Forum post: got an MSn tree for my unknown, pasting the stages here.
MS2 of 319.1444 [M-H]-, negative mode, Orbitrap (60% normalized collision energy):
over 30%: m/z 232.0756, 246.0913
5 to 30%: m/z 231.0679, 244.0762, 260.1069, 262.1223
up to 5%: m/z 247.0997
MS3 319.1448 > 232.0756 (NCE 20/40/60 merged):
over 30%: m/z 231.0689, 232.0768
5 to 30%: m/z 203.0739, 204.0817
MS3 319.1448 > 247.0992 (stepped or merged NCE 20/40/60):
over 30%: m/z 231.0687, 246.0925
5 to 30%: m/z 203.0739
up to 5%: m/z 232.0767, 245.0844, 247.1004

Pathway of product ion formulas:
C20H19N2O2- -(C4H9NO)-> C16H10NO-
C20H19N2O2- -(C3H6NO)-> C17H13NO-
{"formula": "C20H20N2O2", "smiles": "COc1cccc(-c2[nH]c3ccccc3c2C2CCC(=O)N2C)c1"}
